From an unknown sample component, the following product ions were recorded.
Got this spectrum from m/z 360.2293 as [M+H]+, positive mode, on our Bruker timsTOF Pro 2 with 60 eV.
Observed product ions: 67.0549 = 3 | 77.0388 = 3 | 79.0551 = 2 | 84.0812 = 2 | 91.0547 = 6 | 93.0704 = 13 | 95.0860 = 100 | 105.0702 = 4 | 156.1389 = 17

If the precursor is [M+H]+, then M = 360.2293 - 1.0073 = 359.2220 Da.
Filtering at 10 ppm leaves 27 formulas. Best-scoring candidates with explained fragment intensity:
C17H30FN3O4 0.0 ppm, 100%
C13H29N9OS +1.2 ppm, 100%
C20H29N3O3 +3.2 ppm, 100%
C25H29NO -8.0 ppm, 100%
Fragment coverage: C20H29N3O3 equals C25H29NO. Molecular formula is C20H29N3O3 (+3.2 ppm, RDBE 8).
So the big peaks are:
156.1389 C9H18NO+, loss of C11H12N2O2
105.0702 C8H9+, loss of C12H21N3O3
95.0860 C7H11+, loss of C13H19N3O3
93.0704 C7H9+, loss of C13H21N3O3
91.0547 C7H7+, loss of C13H23N3O3
77.0388 C6H5+, loss of C14H25N3O3; phenyl
Formula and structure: C20H29N3O3; c1c(C)cc(C)cc1OCc1noc(CN(C)C2CCC(CO)CC2)n1
